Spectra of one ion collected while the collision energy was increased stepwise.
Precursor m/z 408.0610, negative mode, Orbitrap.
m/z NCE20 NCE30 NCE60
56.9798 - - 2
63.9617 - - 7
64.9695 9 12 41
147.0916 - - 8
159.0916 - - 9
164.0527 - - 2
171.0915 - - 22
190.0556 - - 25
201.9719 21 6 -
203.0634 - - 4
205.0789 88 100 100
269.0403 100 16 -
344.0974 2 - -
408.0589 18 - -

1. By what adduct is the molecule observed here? [M-H]-
2. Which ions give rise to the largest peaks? 64.9695 HO2S-
3. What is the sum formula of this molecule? C18H20ClN3O2S2
4. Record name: N-[(4-CHLOROPHENYL)METHYL]-4-(3,4-DIMETHYL-1H-PYRAZOL-5-YL)-2,5-DIMETHYLTHIOPHENE-3-SULFONAMIDE
5. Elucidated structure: Cc1[nH]nc(-c2c(C)sc(C)c2S(=O)(=O)NCc2ccc(Cl)cc2)c1C
